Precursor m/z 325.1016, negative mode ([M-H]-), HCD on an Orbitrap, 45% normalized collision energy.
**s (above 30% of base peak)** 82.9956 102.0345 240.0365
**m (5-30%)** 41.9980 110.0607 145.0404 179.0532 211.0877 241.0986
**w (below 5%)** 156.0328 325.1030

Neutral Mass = 326.1089
Precursor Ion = C18H17N2O2S-
Fragments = 241.0986 C14H13N2O2-, 240.0365 C13H8N2OS-, 102.0345 C7H4N-, 82.9956 C4H3S-, 41.9980 CNO-
Diagnostic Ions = 41.9980 = cyanate
Formula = C18H18N2O2S
Rdbe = 11
Groups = amide; nitrile; benzene ring; thiophene
Smiles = N#Cc1cccc(C(=O)NC(c2cccs2)C2CCOCC2)c1
